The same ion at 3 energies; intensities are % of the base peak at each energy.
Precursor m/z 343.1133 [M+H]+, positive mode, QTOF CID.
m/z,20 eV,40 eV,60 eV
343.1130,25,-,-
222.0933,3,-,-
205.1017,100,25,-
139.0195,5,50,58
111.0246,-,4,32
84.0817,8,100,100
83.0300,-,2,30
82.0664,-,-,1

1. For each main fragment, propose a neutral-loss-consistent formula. 139.0195 C7H4FO2+; 111.0246 C6H4FO+; 84.0817 C5H10N+; 83.0300 C5H4F+
2. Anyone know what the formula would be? C15H19FN2O4S
3. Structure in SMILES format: O=C(c1cc(F)ccc1O)N1CCCC(N2CCCS2(=O)=O)C1
